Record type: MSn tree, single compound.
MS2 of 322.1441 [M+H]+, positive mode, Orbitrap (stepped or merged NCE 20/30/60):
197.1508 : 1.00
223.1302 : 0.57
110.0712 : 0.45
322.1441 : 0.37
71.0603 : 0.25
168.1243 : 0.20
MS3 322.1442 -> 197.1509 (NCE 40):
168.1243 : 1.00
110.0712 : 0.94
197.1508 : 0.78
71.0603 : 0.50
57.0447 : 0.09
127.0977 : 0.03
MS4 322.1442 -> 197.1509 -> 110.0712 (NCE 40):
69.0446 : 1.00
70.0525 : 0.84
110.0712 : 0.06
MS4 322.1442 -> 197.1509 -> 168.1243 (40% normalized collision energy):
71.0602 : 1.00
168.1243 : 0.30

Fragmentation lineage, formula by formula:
C13H20N7OS+ -(C5H3NOS)-> C8H17N6+ -(CH3N)-> C7H14N5+
formula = C13H19N7OS
smiles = CN(C)c1nc(CNC(=O)Nc2cccs2)nc(N(C)C)n1
